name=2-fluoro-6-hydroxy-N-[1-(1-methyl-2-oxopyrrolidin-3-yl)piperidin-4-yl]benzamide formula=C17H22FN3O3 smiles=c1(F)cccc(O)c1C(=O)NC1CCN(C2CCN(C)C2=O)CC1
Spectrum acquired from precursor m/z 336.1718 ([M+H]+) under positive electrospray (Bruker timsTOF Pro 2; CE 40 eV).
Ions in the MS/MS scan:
# +++ above 30% of base peak
127.0871 [C6H11N2O+] 181.1344 110.0970 [C7H12N+] 265.1356 [C14H18FN2O2+]
# ++ 5-30%
99.0924 [C5H11N2+] 139.0197 [C7H4FO2+] 127.1235 [C7H15N2+]
# + below 5%
222.0930 [C12H13FNO2+] 198.1610 [C10H20N3O+] 83.0732 [C5H9N+] 122.0969 [C8H12N+] 153.1389 [C9H17N2+] 208.0777 [C11H11FNO2+] 112.1127 [C7H14N+] 179.1181 [C10H15N2O+] 82.0662 [C5H8N+]
Collision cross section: 176.9
